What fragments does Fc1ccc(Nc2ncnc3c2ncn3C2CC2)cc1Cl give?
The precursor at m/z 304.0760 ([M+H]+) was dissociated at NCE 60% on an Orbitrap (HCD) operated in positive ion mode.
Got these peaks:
big peaks (30-100%): 262.0292,264.0449 | mid-size peaks (5-30%): 41.0385,228.0682,263.0371,268.0997,304.0765 | small peaks (0-5%): 94.0399,107.0602,134.0712,202.0649,227.0608,229.0761,237.0340
